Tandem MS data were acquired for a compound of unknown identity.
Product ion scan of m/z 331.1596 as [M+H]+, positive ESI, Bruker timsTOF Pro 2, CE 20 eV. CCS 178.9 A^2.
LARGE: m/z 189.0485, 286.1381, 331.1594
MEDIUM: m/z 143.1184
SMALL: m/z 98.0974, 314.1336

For [M+H]+ the neutral molecule weighs 331.1596 - 1.0073 = 330.1523.
Of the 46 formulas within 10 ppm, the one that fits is C17H22N4OS (+2.7 ppm, RDBE 9).
Explained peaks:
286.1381 C16H20N3S+, loss of formamide (or NH3 + CO) (CH3NO)
189.0485 C10H9N2S+, loss of C7H14N2O
143.1184 C7H15N2O+, loss of C10H8N2S
98.0974 C6H12N+, loss of C11H11N3OS
Note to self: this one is CC1(C(N)=O)CCCCN1Cc1csc(Nc2ccccc2)n1, C17H22N4OS.
